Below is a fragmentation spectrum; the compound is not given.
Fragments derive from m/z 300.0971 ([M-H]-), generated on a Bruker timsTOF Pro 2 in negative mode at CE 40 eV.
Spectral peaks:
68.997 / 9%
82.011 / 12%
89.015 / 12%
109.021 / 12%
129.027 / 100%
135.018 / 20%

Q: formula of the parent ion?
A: C13H13F3N3O2-
Q: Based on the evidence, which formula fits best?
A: C13H14F3N3O2
Q: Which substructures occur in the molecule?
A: amide, furan, pyrazole, trifluoromethyl
Q: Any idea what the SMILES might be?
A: c1cc(C(C)NC(=O)Cn2ccc(C(F)(F)F)n2)oc1C
Q: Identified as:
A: N-[1-(5-methylfuran-2-yl)ethyl]-2-[3-(trifluoromethyl)-1H-pyrazol-1-yl]acetamide
